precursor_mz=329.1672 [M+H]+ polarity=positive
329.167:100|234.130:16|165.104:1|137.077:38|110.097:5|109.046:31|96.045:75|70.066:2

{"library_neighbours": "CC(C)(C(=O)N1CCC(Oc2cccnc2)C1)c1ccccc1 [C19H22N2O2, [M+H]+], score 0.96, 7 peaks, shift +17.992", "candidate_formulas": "C16H22F2N2O3 (+0.2 ppm), C11H28N4O3S2 (-1.1 ppm), C19H21FN2O2 (+3.7 ppm), C16H25ClF4 (+5.6 ppm), C22H20N2O (+7.2 ppm); 42 CHNOPSFCl formulas within 10 ppm", "formula": "C19H21FN2O2", "fragments": "137.077 C9H10F+, 109.046 C7H6F+, 96.045 C5H6NO+", "smiles": "CC(C)(C(=O)N1CCC(Oc2cccnc2)C1)c1ccc(F)cc1", "name": "2-(4-fluorophenyl)-2-methyl-1-[3-(pyridin-3-yloxy)pyrrolidin-1-yl]propan-1-one", "instrument": "Bruker timsTOF Pro 2", "collision_energy": "20/40/60 eV combined", "ccs": "174.1"}
